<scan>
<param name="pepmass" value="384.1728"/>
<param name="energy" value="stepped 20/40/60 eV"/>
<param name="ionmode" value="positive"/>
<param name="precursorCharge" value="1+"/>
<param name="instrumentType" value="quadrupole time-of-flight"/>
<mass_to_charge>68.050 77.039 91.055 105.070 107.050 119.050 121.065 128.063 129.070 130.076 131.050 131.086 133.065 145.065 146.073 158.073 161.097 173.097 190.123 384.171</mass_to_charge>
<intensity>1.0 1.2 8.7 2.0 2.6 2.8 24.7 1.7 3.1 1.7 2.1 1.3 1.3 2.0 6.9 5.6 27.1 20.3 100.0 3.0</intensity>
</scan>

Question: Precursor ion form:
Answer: [M+H]+
Question: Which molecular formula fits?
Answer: C21H22FN3O3
Question: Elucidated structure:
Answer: c1(F)ccc(OCc2noc(CN3CCCC3c3cccc(OC)c3)n2)cc1
Question: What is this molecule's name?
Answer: 3-[(4-fluorophenoxy)methyl]-5-{[2-(3-methoxyphenyl)pyrrolidin-1-yl]methyl}-1,2,4-oxadiazole
